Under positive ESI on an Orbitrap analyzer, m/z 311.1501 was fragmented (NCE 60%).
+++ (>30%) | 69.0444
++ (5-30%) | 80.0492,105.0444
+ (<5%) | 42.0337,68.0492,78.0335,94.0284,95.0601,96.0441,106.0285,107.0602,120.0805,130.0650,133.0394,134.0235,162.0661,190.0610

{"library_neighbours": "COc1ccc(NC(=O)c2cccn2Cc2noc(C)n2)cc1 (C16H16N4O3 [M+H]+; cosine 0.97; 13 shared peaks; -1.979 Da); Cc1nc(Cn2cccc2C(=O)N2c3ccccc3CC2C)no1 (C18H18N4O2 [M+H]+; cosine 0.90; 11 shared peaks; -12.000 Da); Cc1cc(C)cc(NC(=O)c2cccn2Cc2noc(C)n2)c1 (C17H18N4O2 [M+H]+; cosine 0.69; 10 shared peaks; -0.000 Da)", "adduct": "[M+H]+", "candidate_formulas": "C17H18N4O2 (-0.5 ppm), C17H26OS2 (+1.0 ppm), C12H19ClN8 (+2.3 ppm); 18 CHNOPSFCl formulas within 5 ppm", "formula": "C17H18N4O2", "groups": "amide; benzene ring", "smiles": "CCc1ccccc1NC(=O)c1cccn1Cc1noc(C)n1", "name": "N-(2-ethylphenyl)-1-[(5-methyl-1,2,4-oxadiazol-3-yl)methyl]-1H-pyrrole-2-carboxamide"}
